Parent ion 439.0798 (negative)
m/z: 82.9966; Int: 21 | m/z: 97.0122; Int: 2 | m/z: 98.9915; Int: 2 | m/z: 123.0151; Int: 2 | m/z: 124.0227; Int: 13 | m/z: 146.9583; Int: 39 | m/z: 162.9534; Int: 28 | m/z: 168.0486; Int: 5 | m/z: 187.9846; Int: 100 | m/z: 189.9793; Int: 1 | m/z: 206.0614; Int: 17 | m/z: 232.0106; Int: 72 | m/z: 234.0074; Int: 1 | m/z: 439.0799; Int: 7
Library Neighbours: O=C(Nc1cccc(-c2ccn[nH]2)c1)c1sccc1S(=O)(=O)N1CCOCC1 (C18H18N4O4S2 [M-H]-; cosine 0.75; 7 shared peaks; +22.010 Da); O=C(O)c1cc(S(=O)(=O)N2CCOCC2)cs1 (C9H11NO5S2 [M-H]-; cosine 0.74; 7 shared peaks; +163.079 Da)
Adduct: [M-H]-
Candidate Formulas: C22H20N2O4S2 (+1.4 ppm), C13H18ClF5N4O5 (-3.4 ppm), C23H13FN6OS (+3.4 ppm), C17H15ClF6N4O (+7.3 ppm); 333 CHNOPSFCl formulas within 10 ppm
Formula: C22H20N2O4S2
Fragments: 232.0106 C8H10NO3S2-, 206.0614 C14H8NO-, 187.9846 C6H6NO2S2-, 146.9583 C4H3O2S2-, 82.9966 C4H3S-
Groups: amide, sulfonamide, benzene ring, morpholine, thiophene
Name: N-(9H-fluoren-2-yl)-3-(morpholine-4-sulfonyl)thiophene-2-carboxamide
Smiles: O=S(=O)(c1ccsc1C(=O)Nc1ccc2c(c1)Cc1ccccc1-2)N1CCOCC1
Instrument: Bruker timsTOF Pro 2
Collision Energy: stepped 20/40/60 eV
Ccs: 205.3
